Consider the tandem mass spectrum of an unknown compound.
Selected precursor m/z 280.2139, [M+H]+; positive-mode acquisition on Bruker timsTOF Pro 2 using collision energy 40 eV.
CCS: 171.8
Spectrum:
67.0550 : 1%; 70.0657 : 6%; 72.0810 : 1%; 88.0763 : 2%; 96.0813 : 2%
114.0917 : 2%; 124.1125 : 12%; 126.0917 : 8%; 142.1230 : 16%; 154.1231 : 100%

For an [M+H]+ ion, the uncharged species has mass 280.2139 - 1.0073 = 279.2066 Da.
Even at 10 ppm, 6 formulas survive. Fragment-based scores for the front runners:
C11H26FN5O2 -1.5 ppm, 18%
C14H25N5O +2.6 ppm, 100%
C12H30N3O2P -3.4 ppm, 18%
C11H29N5OS -9.5 ppm, 18%
Final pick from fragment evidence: C14H25N5O, at +2.6 ppm, RDBE 5.
Assigned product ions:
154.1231 C9H16NO+, loss of C5H10N4
142.1230 C8H16NO+, loss of C6H10N4
126.0917 C7H12NO+, loss of C7H14N4
124.1125 C8H14N+, loss of C6H12N4O
70.0657 C4H8N+, loss of C10H18N4O
Top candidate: 8-[(1-tert-butyl-1H-1,2,3,4-tetrazol-5-yl)methyl]-6-methyl-5-oxa-8-azaspiro[3.5]nonane, C14H25N5O, SMILES CC1CN(Cc2nnnn2C(C)(C)C)CC2(CCC2)O1
